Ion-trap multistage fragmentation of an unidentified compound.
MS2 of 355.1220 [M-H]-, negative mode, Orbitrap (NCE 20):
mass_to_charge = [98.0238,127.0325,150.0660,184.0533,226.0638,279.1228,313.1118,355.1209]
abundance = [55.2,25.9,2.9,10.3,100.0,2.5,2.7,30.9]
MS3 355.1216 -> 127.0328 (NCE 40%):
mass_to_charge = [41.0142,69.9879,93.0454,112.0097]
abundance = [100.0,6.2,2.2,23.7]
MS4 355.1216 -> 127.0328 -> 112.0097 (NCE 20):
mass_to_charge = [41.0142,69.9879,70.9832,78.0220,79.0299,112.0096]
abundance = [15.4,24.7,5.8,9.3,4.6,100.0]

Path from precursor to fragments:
C18H19N4O2S- -(C13H12N2O2)-> C5H7N2S- -(CH3)-> C4H4N2S-
1. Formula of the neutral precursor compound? C18H20N4O2S
2. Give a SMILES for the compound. CC(=O)NC(Cc1c[nH]c2ccccc12)C(=O)Nc1nc(C)c(C)s1
